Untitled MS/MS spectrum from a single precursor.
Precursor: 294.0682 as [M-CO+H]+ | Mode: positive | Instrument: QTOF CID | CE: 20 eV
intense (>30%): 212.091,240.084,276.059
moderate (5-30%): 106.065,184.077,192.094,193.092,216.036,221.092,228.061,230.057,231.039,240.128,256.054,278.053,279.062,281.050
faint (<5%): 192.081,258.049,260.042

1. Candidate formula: C16H13ClFNO3
2. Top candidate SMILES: C(=O)(O)Cc1cccc(NC(=O)Cc2c(F)cccc2Cl)c1
3. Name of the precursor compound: 2-{3-[2-(2-chloro-6-fluorophenyl)acetamido]phenyl}acetic acid
